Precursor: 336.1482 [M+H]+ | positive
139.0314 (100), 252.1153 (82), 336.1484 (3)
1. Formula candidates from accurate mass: C10H22ClN9S (+0.5 ppm), C8H24ClFN7O2P (+2.3 ppm), C17H22ClN3O2 (+2.6 ppm); 49 CHNOPSFCl formulas within 10 ppm
2. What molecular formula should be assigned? C17H22ClN3O2
3. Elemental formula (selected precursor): C17H23ClN3O2+
4. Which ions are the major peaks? 252.1153 C14H19ClNO+, 139.0314 C8H8Cl+
5. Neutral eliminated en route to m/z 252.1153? C3H4N2O
6. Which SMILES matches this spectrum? C1CC(C(NCc2ccc(Cl)cc2C)c2nc(C)no2)CCO1
7. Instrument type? Bruker timsTOF Pro 2
8. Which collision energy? 20 eV
9. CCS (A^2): 178.0
